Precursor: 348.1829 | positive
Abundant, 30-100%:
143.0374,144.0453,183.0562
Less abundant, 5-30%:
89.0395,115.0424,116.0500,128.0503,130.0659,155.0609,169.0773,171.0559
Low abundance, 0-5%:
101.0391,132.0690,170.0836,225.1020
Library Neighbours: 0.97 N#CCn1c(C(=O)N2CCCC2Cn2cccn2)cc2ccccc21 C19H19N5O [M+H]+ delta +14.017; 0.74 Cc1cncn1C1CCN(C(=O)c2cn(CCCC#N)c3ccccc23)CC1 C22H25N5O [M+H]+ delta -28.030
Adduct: [M+H]+
Formula: C20H21N5O
Fragments: 183.0562 C11H7N2O+, 171.0559 C10H7N2O+, 155.0609 C10H7N2+, 144.0453 C9H6NO+, 130.0659 C9H8N+, 128.0503 C9H6N+, 116.0500 C8H6N+, 115.0424 C8H5N+
Smiles: Cc1cnn(CC2CCCN2C(=O)c2cc3ccccc3n2CC#N)c1
Instrument: Bruker timsTOF Pro 2
Collision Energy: 60 eV
Ccs: 183.4
